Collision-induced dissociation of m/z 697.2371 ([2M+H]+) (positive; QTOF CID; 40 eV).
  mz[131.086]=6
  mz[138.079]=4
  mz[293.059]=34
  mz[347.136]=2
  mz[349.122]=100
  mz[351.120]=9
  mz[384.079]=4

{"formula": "C17H20N2O4S", "precursor_ion": "C34H41N4O8S2+", "smiles": "c12ccc(C(C)(C)C)cc1CCN2C(=O)c1coc(S(N)(=O)=O)c1"}
